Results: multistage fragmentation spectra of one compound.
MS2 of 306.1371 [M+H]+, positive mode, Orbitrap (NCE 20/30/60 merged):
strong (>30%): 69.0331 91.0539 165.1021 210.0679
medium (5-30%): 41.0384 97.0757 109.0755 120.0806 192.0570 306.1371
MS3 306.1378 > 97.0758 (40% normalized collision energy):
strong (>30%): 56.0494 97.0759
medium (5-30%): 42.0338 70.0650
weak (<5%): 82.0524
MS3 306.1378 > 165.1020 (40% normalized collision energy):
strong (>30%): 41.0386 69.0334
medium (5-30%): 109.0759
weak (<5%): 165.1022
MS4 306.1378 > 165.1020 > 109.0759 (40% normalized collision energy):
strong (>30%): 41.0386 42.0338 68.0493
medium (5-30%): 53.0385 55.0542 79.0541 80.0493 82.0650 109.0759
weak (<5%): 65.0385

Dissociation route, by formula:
C16H21ClN3O+ -(C11H12ClNO)-> C5H9N2+
C16H21ClN3O+ -(C7H8ClN)-> C9H13N2O+ -(C3H4O)-> C6H9N2+
Q: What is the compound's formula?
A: C16H20ClN3O
Q: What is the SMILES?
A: Cc1cc(C)n(CC(C)C(=O)Nc2cc(Cl)ccc2C)n1
